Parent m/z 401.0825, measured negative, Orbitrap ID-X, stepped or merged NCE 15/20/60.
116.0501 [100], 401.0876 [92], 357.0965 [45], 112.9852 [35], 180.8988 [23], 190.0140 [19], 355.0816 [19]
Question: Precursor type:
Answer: [M+Cl]-
Question: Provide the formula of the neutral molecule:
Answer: C21H19ClN2O2
Question: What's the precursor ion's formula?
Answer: C21H19Cl2N2O2-
Question: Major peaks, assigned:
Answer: 116.0501 C8H6N-
Question: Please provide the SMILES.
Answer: COc1ccc(Cc2ccc(NC(N)=O)cc2)cc1-c1cccc(Cl)c1
